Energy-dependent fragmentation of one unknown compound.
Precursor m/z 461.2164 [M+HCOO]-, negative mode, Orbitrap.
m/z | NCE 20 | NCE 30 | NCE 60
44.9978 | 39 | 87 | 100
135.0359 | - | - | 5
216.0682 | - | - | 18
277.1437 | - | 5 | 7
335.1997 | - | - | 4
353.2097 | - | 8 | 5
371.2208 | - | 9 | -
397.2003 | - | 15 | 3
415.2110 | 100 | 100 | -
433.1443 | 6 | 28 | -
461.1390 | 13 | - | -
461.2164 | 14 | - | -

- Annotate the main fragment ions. 415.2110 C24H31O6-, 397.2003 C24H29O5-
- Elemental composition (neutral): C24H32O6
- Molecule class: Lipids and lipid-like molecules > Steroids and steroid derivatives > Steroid lactones
- NPClassifier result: Terpenoids; Steroids; Bufadienolides
- Structural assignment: CC12CCC(O)CC1CCC1C2C(O)C(=O)C2(C)C(c3ccc(=O)oc3)CCC12O
- Structure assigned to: Arenobufagin
